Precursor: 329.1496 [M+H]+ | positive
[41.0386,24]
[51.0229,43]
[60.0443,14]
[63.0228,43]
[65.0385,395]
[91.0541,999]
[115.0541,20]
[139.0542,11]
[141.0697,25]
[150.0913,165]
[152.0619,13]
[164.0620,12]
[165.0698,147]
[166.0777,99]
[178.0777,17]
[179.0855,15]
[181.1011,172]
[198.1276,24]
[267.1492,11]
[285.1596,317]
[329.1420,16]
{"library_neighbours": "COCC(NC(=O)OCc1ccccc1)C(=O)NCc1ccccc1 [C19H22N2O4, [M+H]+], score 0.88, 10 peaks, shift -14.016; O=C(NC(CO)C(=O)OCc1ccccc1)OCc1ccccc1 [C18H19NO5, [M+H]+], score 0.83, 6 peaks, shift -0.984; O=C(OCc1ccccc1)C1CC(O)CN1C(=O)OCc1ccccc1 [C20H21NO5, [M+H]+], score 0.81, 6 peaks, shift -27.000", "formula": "C18H20N2O4", "neutral_losses": "CO2 (carbon dioxide) to 285.1596", "groups": "amide, alcohol, carbamate, benzene ring", "smiles": "O=C(NC(CO)C(=O)NCc1ccccc1)OCc1ccccc1", "instrument": "Orbitrap ID-X, MSn scans merged into one pseudo-MS2", "collision_energy": "merged NCE 15/20/40/60"}
